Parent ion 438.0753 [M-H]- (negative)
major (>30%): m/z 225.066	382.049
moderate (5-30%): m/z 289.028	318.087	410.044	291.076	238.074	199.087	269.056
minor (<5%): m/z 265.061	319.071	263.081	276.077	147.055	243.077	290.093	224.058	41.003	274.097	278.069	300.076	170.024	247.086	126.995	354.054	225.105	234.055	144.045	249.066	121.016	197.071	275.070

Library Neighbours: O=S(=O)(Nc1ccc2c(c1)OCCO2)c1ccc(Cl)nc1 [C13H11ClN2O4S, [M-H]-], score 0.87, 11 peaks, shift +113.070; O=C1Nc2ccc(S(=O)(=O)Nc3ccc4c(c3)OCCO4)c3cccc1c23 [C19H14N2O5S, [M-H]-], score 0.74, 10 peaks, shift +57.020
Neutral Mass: 439.0838
Formula: C21H17N3O6S
Smiles: CN1C(=O)c2cc(S(=O)(=O)Nc3ccc4c(c3)OCCO4)ccc2Oc2cccnc21
Instrument: Orbitrap ID-X
Collision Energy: NCE 60%
